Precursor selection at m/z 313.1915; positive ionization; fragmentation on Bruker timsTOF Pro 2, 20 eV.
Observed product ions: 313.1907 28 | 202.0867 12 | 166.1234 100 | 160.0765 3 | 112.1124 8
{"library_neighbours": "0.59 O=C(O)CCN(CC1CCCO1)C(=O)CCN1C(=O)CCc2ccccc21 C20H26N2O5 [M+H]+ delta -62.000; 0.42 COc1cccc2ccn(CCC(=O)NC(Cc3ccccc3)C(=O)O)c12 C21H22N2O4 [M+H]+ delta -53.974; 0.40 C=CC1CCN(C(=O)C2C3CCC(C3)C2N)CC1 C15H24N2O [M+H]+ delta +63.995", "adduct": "[M+H-H2O]+", "formula": "C19H26N2O3", "fragments": "202.0867 C12H12NO2+, 166.1234 C10H16NO+, 112.1124 C7H14N+", "smiles": "C1(=O)CCc2ccccc2N1CCC(=O)N1CCCC1C(C)(C)O"}
